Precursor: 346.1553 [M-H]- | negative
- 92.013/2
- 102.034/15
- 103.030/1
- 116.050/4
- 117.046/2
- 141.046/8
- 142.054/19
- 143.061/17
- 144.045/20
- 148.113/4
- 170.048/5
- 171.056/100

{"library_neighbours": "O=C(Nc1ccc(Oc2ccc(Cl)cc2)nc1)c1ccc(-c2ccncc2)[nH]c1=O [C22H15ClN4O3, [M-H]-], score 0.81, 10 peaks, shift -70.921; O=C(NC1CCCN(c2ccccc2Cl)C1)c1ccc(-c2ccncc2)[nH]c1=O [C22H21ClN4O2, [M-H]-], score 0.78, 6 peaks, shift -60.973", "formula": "C21H21N3O2", "smiles": "c1ccc(-c2ccc(C(=O)Nc3ccc(CCCC)cc3)c(=O)[nH]2)nc1", "name": "N-(4-butylphenyl)-6-oxo-1,6-dihydro-[2,2'-bipyridine]-5-carboxamide", "instrument": "Bruker timsTOF Pro 2", "collision_energy": "60 eV", "ccs": "196.1"}
